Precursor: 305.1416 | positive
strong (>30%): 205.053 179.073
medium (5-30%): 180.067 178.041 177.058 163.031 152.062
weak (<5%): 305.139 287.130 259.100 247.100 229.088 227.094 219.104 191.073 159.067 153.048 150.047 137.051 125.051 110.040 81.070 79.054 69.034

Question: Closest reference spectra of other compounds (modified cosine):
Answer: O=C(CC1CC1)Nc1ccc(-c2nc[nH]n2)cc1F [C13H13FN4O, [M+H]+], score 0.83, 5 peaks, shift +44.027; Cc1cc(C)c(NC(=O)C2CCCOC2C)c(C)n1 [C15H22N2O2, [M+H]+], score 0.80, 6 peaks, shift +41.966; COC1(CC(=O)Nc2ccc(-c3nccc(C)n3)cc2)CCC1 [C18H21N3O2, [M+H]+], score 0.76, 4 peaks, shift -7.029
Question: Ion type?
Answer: [M+H]+
Question: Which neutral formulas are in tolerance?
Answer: C15H17FN4O2 (+2.5 ppm), C11H22F2O7 (+3.2 ppm), C12H21ClF4N2 (+4.6 ppm), C10H23F2N2O4P (-6.7 ppm), C12H21FN4O2S (-8.6 ppm); 33 CHNOPSFCl formulas within 10 ppm
Question: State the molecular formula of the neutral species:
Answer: C15H17FN4O2
Question: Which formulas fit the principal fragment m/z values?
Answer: 287.130 C15H16FN4O+; 219.104 C11H12FN4+; 205.053 C9H6FN4O+; 179.073 C8H8FN4+; 177.058 C8H6FN4+; 81.070 C6H9+; 69.034 C4H5O+
Question: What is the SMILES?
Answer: C1(C(=O)Nc2ccc(-c3nc[nH]n3)cc2F)CCOC1CC
Question: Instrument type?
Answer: Bruker timsTOF Pro 2
Question: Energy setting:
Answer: 40 eV
Question: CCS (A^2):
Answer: 178.5
